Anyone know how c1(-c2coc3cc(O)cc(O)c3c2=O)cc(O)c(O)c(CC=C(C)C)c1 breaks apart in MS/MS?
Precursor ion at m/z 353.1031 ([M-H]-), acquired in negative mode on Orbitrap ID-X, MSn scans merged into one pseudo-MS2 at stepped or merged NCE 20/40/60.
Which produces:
+++, >30%: 353.1028. ++, 5-30%: 269.0454 284.0325 297.0403 298.0482. +, <5%: 41.0031 65.0032 107.0138 133.0295 151.0035 162.0320 227.0348 241.0505 255.0297 283.0248 309.0405.
